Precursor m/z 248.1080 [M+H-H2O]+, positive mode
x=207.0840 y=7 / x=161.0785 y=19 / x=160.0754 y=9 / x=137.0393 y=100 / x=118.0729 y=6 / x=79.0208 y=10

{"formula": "C14H16FNO3", "precursor_ion": "C14H15FNO2+", "fragments": "160.0754 C10H10NO+; 137.0393 C8H6FO+", "smiles": "Cc1cc(C(=O)N2CCCC(C(=O)O)C2)ccc1F", "instrument": "Orbitrap ID-X", "collision_energy": "NCE 30%"}
